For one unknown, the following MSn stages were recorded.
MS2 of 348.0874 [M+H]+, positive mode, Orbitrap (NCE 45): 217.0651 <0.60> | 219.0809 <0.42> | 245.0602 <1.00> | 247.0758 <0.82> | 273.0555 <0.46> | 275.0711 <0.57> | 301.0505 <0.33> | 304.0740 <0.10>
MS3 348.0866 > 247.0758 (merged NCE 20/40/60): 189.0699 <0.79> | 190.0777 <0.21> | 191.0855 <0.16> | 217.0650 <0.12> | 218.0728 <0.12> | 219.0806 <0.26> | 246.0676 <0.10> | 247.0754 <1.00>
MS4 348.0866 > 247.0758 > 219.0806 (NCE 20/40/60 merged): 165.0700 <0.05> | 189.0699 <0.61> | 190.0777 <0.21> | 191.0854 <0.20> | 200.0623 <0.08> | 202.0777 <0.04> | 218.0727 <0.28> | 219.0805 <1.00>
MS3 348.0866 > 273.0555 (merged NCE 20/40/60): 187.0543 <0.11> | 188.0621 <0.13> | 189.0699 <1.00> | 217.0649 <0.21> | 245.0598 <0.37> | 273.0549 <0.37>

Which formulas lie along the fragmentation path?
C20H14NO5+ -(C3H3NO3)-> C17H11O2+ -(CO)-> C16H11O+
C20H14NO5+ -(C2H5NO2)-> C18H9O3+
Composition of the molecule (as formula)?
C20H13NO5
Identify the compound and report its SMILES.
O=C1NCc2c1cc1ccc3c(c1c2-c1ccc2c(c1)OCO2)OCO3
Which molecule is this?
Helioxanthin derivative 5-4-2
